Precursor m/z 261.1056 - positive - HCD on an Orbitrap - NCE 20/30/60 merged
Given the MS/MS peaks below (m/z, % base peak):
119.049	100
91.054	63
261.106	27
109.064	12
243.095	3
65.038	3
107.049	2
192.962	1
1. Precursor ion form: [M+H]+
2. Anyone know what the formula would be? C14H16N2OS
3. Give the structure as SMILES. Cc1ccccc1C(=O)Nc1ncc(C(C)C)s1
